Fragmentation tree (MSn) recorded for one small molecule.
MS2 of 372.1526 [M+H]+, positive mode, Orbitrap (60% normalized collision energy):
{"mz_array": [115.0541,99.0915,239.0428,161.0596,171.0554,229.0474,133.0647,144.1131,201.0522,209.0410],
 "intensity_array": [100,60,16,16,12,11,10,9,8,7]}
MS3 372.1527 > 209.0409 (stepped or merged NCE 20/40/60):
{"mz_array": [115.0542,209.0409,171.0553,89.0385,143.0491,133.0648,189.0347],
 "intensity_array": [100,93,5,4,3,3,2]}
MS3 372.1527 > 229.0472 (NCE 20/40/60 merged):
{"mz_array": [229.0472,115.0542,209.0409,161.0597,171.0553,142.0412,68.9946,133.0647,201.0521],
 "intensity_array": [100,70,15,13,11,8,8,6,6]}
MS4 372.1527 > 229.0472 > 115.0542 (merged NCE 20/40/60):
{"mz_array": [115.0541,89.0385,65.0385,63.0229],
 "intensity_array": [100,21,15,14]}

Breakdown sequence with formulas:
C17H21F3N3O3+ -(C6H14FN3O)-> C11H7F2O2+
C17H21F3N3O3+ -(C6H13N3O)-> C11H8F3O2+ -(C2HF3O2)-> C9H7+
Q: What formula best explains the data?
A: C17H20F3N3O3
Q: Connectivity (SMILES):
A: NC(=O)CN1CCN(C(=O)C2CC2c2ccc(OC(F)(F)F)cc2)CC1
